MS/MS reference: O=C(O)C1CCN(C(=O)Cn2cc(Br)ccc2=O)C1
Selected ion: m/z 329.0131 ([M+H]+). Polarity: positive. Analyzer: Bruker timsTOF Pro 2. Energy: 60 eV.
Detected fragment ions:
```text
78.033 0.71 C5H4N+
79.042 1.00 C5H5N+
155.945 0.74 C5H3BrN+
157.961 0.57 C5H5BrN+
185.955 0.29 C6H5BrNO+
```
CCS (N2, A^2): 160.4
